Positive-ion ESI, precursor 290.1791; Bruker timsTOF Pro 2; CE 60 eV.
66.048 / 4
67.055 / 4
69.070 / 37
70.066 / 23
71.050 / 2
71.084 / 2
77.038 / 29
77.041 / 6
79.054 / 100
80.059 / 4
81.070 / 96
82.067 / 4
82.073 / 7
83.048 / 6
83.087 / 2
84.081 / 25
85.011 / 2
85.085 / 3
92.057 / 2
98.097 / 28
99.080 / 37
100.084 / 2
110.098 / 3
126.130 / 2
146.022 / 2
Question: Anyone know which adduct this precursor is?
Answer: [M+H]+
Question: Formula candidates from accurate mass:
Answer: C14H25ClFN3 (-1.0 ppm), C12H21F2N5O (+1.4 ppm), C14H27NO3S (+2.3 ppm); 7 CHNOPSFCl formulas within 10 ppm
Question: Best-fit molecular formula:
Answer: C14H27NO3S
Question: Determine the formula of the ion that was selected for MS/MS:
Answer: C14H28NO3S+
Question: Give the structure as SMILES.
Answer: C1(CC)CCCCCN1S(=O)(=O)CC1CCOCC1
